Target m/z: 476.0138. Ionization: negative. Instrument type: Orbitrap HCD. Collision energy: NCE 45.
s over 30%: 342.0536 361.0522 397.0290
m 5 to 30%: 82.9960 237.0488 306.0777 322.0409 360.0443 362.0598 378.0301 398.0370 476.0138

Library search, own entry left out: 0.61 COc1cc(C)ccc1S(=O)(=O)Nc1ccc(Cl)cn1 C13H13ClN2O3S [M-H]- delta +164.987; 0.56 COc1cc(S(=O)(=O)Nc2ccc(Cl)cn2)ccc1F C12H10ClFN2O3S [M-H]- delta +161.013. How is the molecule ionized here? [M-H]-. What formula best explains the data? C20H14Cl2FN5O2S. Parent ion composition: C20H13Cl2FN5O2S-. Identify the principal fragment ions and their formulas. 398.0370 C19H11Cl2FN5-; 378.0301 C19H10Cl2N5-; 362.0598 C19H10ClFN5-; 342.0536 C19H9ClN5-. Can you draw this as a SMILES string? CS(=O)(=O)Nc1cc(-c2ccc3ncnc(Nc4ccc(F)c(Cl)c4)c3c2)cnc1Cl.
